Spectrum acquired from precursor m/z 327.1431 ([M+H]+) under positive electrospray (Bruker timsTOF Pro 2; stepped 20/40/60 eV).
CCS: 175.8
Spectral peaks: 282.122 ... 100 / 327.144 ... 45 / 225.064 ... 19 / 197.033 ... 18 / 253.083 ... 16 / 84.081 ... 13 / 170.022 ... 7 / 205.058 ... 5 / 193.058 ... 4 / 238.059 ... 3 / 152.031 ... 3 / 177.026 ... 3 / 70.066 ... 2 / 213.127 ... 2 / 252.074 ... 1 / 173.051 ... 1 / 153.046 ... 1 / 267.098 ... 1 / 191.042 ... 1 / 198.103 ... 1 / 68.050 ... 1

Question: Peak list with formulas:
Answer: 282.122 C14H15F3N3+, 225.064 C11H8F3N2+, 197.033 C9H4F3N2+, 170.022 C8H3F3N+, 84.081 C5H10N+
Question: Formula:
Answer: C15H17F3N4O
Question: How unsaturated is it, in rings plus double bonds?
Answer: 8
Question: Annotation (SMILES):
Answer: CC(C(N)=O)N1CCN(c2ccc(C(F)(F)F)c(C#N)c2)CC1
